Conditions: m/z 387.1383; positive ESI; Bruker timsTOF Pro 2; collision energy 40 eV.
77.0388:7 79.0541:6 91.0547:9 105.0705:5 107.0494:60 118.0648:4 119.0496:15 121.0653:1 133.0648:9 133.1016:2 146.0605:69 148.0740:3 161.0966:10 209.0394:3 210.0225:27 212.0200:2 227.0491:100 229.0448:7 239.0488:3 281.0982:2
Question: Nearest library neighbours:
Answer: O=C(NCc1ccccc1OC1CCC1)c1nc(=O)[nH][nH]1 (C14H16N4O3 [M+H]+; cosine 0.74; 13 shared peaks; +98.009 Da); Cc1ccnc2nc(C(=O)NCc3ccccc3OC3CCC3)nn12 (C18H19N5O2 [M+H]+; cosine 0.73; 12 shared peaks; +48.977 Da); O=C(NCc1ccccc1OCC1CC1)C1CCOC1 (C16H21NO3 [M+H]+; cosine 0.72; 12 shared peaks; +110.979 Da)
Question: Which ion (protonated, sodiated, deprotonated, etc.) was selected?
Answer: [M+H]+
Question: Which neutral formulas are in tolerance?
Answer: C14H25Cl2F5N2 (-1.2 ppm), C20H28ClFS2 (+1.4 ppm), C20H22N2O4S (+2.6 ppm), C14H27O10P (-8.2 ppm); 140 CHNOPSFCl formulas within 10 ppm
Question: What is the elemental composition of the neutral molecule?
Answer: C20H22N2O4S
Question: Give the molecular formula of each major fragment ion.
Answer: 210.0225 C9H8NO3S+; 146.0605 C9H8NO+; 107.0494 C7H7O+
Question: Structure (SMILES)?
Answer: O=C1NCCc2ccc(S(=O)(=O)NCc3ccccc3OCC3CC3)cc21
